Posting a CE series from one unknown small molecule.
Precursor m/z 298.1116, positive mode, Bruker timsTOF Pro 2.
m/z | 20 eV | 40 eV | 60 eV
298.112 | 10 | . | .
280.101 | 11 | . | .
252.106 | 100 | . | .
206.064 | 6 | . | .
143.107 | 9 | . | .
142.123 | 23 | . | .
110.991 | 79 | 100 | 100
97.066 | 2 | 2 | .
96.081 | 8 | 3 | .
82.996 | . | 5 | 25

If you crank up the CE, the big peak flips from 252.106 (C13H18NO2S+) to 110.991 (C5H3OS+).
adduct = [M+H]+
formula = C14H19NO4S
smiles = C(=O)(NC1(C(=O)O)CC(OCC)C1(C)C)c1ccsc1
